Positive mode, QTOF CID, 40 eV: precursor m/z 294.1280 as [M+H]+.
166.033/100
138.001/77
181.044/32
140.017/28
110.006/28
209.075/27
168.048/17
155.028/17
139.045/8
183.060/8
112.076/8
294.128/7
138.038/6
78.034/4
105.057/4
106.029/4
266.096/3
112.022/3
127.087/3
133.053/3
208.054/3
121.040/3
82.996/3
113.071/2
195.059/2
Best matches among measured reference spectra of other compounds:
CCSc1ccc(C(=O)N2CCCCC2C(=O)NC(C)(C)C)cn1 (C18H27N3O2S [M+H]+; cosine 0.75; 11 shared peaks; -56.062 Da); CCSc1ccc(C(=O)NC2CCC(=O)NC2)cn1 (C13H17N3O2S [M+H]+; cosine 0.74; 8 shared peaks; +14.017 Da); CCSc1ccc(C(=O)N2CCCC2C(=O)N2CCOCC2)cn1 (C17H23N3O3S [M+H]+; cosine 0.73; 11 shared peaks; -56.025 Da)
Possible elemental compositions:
C12H24NO3PS (-2.5 ppm), C14H19N3O2S (+3.2 ppm), C7H19F3N5O2P (-7.2 ppm), C8H19ClF3N5O (-7.8 ppm); 28 CHNOPSFCl formulas within 10 ppm
Elemental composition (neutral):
C14H19N3O2S
Structure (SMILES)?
CCSc1ccc(C(=O)N2CCNC(=O)C2(C)C)cn1
